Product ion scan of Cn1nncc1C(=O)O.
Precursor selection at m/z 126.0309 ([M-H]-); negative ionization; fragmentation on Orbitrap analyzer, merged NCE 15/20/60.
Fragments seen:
41.998:6 52.019:3 54.034:100 82.041:55[C3H4N3-] 126.030:10[C4H4N3O2-]
